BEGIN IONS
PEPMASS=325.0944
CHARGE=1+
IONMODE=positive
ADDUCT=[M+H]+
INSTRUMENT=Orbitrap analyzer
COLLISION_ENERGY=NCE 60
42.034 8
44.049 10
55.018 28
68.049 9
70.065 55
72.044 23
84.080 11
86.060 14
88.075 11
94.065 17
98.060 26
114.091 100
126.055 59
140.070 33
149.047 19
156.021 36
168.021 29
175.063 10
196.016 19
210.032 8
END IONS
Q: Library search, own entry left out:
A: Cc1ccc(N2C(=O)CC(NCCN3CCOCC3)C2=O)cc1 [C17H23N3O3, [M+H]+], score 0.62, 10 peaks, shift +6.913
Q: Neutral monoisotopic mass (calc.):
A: 324.0877
Q: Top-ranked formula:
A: C15H17ClN2O4
Q: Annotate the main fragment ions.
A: 156.021 C7H7ClNO+; 140.070 C7H10NO2+; 126.055 C6H8NO2+; 114.091 C6H12NO+; 70.065 C4H8N+
Q: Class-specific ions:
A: 70.065 = pyrrolinium (proline/pyrrolidine immonium)
Q: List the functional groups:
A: imide; methoxy; tertiary amine; benzene ring; morpholine; aryl chloride
Q: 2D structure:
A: COc1ccc(N2C(=O)CC(N3CCOCC3)C2=O)cc1Cl
